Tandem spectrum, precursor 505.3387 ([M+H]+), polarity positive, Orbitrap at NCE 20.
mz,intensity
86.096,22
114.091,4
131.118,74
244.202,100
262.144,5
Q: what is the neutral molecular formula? C27H44N4O5. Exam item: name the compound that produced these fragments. dihexa. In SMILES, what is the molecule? CCCCCC(=O)NC(Cc1ccc(O)cc1)C(=O)NC(C(=O)NCCCCCC(N)=O)C(C)CC.
